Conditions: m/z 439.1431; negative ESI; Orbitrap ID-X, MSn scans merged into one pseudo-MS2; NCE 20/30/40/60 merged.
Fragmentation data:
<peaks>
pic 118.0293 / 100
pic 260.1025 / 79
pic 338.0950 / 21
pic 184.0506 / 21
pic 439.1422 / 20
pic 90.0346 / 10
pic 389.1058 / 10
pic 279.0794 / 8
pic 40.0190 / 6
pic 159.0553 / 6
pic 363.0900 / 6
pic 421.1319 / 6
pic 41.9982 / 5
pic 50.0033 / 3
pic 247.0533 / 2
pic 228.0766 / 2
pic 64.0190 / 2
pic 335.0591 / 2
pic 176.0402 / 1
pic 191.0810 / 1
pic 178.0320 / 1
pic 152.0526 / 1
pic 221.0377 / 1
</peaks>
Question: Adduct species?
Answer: [M-H]-
Question: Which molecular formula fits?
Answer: C22H24N4O4S
Question: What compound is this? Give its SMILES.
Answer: COCCNC(=O)c1c(NC(=O)c2cc(-c3ccccc3O)n[nH]2)sc2c1CCCC2
